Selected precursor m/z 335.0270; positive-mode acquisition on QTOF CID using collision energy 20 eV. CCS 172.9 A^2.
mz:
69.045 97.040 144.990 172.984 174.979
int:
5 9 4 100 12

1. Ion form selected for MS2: [M+H]+
2. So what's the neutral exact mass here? 334.0194
3. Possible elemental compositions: C19H8FO3P (+0.6 ppm), C13H10N4O3S2 (+0.9 ppm), C18H4F2N2O3 (+2.2 ppm); 117 CHNOPSFCl formulas within 10 ppm
4. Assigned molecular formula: C13H10N4O3S2
5. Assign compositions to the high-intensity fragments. 144.990 C4H5N2S2+
6. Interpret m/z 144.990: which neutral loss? C9H6N2O3
7. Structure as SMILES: c1(CSc2nnc(C)s2)nc(-c2ccc3c(c2)OCO3)no1
